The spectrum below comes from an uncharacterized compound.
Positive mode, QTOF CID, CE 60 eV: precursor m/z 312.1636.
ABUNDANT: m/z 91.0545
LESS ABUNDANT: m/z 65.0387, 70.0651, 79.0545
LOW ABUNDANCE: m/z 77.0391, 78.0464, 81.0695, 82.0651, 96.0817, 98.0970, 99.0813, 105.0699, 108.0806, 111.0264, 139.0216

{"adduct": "[M+H]+", "formula": "C16H25NO3S", "name": "[1-(4-methylbenzenesulfonyl)propan-2-yl][(2-methyloxolan-2-yl)methyl]amine", "smiles": "Cc1ccc(S(=O)(=O)CC(C)NCC2(C)CCCO2)cc1"}
